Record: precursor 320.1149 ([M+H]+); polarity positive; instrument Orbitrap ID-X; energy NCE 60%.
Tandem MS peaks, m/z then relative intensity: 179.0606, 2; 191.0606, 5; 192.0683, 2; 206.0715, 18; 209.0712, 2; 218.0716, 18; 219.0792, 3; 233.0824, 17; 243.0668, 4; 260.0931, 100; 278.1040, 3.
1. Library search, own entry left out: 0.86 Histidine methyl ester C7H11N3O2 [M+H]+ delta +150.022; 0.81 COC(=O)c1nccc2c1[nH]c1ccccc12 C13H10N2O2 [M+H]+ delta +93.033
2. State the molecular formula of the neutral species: C17H13N5O2
3. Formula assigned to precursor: C17H14N5O2+
4. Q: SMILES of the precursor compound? c1cnc(N)nc1-c1nc(C(=O)OC)cc2c1[nH]c1ccccc12
